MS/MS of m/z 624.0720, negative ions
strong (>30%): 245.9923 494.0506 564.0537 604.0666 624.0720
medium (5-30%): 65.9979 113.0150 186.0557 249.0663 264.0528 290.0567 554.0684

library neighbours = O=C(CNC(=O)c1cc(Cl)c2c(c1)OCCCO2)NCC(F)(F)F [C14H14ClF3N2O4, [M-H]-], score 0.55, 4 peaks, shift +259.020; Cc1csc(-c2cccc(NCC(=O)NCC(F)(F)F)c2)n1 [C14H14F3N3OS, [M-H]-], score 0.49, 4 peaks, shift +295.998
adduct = [M-H]-
formula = C26H17ClF9N3O3
fragments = 604.0666 C26H15ClF8N3O3-, 564.0537 C24H12ClF9N3O-, 65.9979 C3NO-
name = Afoxolaner
smiles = O=C(CNC(=O)c1ccc(C2=NOC(c3cc(Cl)cc(C(F)(F)F)c3)(C(F)(F)F)C2)c2ccccc12)NCC(F)(F)F
instrument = Orbitrap ID-X
collision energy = stepped or merged NCE 20/30/60
